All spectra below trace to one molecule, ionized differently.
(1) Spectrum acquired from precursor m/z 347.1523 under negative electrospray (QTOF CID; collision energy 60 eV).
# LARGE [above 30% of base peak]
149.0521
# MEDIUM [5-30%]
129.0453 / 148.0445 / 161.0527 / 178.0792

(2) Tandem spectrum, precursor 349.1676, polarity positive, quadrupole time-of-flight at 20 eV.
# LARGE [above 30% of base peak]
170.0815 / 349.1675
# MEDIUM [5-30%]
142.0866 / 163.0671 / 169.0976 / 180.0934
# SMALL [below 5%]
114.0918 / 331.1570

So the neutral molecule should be 348.1596 from 347.1523 as [M-H]-; 348.1603 from 349.1676 as [M+H]+.
{"formula": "C17H21FN4O3", "fragments": "from the [M+H]+ precursor, 180.0934 C9H11FN3+, 170.0815 C8H12NO3+, 169.0976 C8H13N2O2+, 163.0671 C9H8FN2+, 142.0866 C7H12NO2+", "smiles": "O=C(CN1CCCCC(O)C1=O)NCCc1nc2cc(F)ccc2[nH]1"}
